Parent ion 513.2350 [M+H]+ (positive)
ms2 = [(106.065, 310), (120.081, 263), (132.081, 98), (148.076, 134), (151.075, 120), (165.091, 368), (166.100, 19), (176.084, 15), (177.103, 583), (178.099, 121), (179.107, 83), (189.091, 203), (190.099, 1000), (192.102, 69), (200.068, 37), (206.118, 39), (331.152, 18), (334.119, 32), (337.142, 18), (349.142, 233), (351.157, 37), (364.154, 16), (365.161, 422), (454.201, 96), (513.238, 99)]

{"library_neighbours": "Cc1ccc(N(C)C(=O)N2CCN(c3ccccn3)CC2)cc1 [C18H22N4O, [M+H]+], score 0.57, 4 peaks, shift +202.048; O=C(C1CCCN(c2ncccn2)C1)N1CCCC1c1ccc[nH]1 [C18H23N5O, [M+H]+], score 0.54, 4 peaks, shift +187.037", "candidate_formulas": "C27H36N4O2S2 (-0.5 ppm), C29H31F3N2O3 (-1.9 ppm), C21H33ClF4N6O2 (-2.4 ppm), C25H36O11 (+3.8 ppm); 154 CHNOPSFCl formulas within 5 ppm", "formula": "C29H31F3N2O3", "fragments": "190.099 C12H14O2+; 177.103 C10H13N2O+; 165.091 C10H13O2+", "smiles": "CNC(=O)C(c1ccccc1)N1CCc2cc(OC)c(OC)cc2C1CCc1ccc(C(F)(F)F)cc1", "name": "Almorexant", "instrument": "Orbitrap ID-X", "collision_energy": "30% (normalized)"}
